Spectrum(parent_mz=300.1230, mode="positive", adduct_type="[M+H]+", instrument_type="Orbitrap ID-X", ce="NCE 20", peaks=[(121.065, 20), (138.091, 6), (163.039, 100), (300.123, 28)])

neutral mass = 299.1158
candidate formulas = C17H17NO4 (-0.1 ppm), C12H20F3NO2S (-3.2 ppm), C12H26ClNOS2 (+4.3 ppm); 18 CHNOPSFCl formulas within 5 ppm
formula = C17H17NO4
fragments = 163.039 C9H7O3+; 138.091 C8H12NO+; 121.065 C8H9O+
diagnostic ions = 163.039 = caffeoyl acylium
smiles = O=C(C=Cc1ccc(O)c(O)c1)NCCc1ccc(O)cc1
name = n-trans-caffeoyltyramine
